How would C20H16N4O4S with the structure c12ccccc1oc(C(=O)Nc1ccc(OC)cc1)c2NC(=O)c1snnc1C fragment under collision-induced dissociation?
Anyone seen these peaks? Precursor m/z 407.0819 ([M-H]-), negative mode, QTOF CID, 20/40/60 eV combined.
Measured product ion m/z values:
102.0353 18 C7H4N-
158.0246 25 C9H4NO2-
230.0287 26
289.0632 24 C17H9N2O3-
304.0864 20
307.0732 79 C17H11N2O4-
319.1096 39
407.0826 100 C20H15N4O4S-
CCS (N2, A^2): 197.9
